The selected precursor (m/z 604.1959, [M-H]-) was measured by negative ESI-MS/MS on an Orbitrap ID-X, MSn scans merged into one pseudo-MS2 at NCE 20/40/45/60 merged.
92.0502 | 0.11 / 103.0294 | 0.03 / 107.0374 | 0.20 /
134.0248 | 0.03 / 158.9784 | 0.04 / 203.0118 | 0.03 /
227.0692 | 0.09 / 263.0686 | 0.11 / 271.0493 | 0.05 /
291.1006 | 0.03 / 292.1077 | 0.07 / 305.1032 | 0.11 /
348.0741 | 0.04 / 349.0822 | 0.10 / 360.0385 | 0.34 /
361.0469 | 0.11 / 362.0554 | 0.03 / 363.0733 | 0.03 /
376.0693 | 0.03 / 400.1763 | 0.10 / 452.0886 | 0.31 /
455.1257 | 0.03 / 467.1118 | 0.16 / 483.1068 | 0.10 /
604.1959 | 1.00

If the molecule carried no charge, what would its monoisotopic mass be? 605.2050
Top-ranked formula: C32H27F4N5O3
The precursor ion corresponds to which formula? C32H26F4N5O3-
What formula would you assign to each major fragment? 271.0493 C15H6F3N2-; 92.0502 C6H6N-
Structure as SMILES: CCOc1ccc(-n2c(C(C)N(Cc3cccnc3)C(=O)Cc3ccc(F)c(C(F)(F)F)c3)nc3ncccc3c2=O)cc1
